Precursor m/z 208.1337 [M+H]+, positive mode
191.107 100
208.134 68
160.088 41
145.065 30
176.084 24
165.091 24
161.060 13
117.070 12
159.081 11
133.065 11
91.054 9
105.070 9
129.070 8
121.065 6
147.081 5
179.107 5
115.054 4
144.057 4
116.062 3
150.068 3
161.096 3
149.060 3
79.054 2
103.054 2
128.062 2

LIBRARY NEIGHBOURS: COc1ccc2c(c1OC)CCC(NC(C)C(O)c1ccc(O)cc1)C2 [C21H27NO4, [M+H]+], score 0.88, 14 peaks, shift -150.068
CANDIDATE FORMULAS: C5H17N7S (-0.9 ppm), C12H17NO2 (+2.4 ppm), C9H18FNO3 (-3.1 ppm)
FORMULA: C12H17NO2
FRAGMENTS: 191.107 C12H15O2+; 176.084 C11H12O2+; 165.091 C10H13O2+; 161.060 C10H9O2+; 160.088 C11H12O+; 159.081 C11H11O+; 145.065 C10H9O+; 117.070 C9H9+
NEUTRAL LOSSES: H3N (ammonia) to 191.107
SMILES: c12cc(OC)c(OC)cc1CCNC2C
NAME: Salsolidine
INSTRUMENT: Orbitrap ID-X
COLLISION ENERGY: stepped or merged NCE 20/30/60
